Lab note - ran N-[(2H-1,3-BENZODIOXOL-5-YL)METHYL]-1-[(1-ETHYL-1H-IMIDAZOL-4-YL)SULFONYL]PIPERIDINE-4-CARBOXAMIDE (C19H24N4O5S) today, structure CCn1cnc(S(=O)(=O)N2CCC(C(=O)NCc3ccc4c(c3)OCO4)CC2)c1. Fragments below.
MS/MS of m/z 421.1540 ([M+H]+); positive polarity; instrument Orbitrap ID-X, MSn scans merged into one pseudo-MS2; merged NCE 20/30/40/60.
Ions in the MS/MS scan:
strong (>30%): 51.0229 [C4H3+] 77.0384 [C6H5+] 135.0438 [C8H7O2+]
medium (5-30%): 79.0541 [C6H7+] 95.0490 [C6H7O+] 105.0333 [C7H5O+] 105.0446 [C6H5N2+] 177.0328 242.0957 [C10H16N3O2S+] 270.0908 [C11H16N3O3S+] 421.1542 [C19H25N4O5S+]
weak (<5%): 56.0494 [C3H6N+] 82.0650 [C5H8N+] 132.0443 [C8H6NO+] 188.0489 [C6H10N3O2S+] 191.0271 243.0766
